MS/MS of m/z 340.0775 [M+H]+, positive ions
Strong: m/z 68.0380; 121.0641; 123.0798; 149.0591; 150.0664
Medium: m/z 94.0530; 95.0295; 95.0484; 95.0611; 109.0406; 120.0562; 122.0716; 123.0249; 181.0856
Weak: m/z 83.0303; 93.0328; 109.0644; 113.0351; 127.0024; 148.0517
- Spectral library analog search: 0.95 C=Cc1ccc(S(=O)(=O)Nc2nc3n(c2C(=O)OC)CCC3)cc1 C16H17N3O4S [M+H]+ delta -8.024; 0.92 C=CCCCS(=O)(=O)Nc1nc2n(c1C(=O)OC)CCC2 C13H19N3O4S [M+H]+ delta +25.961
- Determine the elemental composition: C14H14FN3O4S
- Enter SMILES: COC(=O)c1c(NS(=O)(=O)c2cccc(F)c2)nc2n1CCC2
- Instrument: Bruker timsTOF Pro 2
- Which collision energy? 60 eV
